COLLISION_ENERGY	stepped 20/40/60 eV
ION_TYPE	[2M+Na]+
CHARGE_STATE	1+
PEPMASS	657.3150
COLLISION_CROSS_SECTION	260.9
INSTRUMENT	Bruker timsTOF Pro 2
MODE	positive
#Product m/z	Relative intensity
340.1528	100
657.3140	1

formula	C18H23NO4
fragments	340.1528 C18H23NNaO4+
